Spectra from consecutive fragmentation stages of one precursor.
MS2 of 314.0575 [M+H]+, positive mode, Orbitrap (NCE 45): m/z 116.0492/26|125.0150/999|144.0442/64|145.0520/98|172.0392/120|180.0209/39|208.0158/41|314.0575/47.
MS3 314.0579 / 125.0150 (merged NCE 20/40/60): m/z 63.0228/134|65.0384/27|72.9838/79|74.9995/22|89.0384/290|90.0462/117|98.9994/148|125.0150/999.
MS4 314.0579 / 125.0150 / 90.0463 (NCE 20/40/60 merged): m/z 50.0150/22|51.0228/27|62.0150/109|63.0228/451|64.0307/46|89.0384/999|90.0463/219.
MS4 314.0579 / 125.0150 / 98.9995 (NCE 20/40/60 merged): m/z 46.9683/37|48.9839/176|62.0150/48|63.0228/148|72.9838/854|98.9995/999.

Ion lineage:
C17H13ClNO3+, minus C10H7NO3 gives C7H6Cl+, minus Cl gives C7H6+
C17H13ClNO3+, minus C10H7NO3 gives C7H6Cl+, minus C2H2 gives C5H4Cl+
Formula: C17H12ClNO3
Smiles: O=C(OCc1ccc(Cl)cc1)c1cc(=O)[nH]c2ccccc12
